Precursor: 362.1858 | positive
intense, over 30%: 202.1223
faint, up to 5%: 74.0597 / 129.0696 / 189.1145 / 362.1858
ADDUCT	[M+H]+
FORMULA	C22H23N3O2
FRAGMENTS	202.1223 C13H16NO+; 189.1145 C12H15NO+; 129.0696 C10H9+
SMILES	C1N(Cc2nc(-c3ccccc3C)no2)CCOC12CCc1ccccc12
INSTRUMENT	Orbitrap ID-X
COLLISION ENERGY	NCE 20
